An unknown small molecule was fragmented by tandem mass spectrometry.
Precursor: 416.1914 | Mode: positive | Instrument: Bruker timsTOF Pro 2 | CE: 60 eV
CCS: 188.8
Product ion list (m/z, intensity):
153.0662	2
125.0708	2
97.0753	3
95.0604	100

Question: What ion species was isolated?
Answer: [M+H]+
Question: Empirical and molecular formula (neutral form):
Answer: C18H24F3N5O3
Question: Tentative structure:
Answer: Cc1nn(CC(F)(F)F)c(C)c1C1COCCN1C(=O)COCc1nccn1C
